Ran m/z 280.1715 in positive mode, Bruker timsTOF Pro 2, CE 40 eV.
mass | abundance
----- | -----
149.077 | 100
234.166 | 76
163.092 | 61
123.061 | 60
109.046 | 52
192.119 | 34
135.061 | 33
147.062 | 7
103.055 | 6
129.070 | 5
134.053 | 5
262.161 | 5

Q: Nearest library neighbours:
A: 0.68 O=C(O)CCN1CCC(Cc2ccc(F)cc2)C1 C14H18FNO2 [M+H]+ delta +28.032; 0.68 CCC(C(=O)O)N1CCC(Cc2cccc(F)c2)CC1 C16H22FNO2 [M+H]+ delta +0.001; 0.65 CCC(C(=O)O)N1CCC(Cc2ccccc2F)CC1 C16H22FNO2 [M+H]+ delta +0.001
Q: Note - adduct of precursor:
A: [M+H]+
Q: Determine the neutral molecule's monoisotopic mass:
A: 279.1635
Q: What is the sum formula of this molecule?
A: C16H22FNO2
Q: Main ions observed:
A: 234.166 C15H21FN+; 163.092 C11H12F+; 149.077 C10H10F+
Q: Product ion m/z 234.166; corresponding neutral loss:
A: CH2O2
Q: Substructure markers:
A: 109.046 = fluorobenzyl
Q: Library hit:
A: 1-[4-(4-fluorophenyl)azepan-1-yl]-2-hydroxy-2-methylpropan-1-one
Q: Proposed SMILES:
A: c1cc(F)ccc1C1CCCN(C(=O)C(C)(C)O)CC1
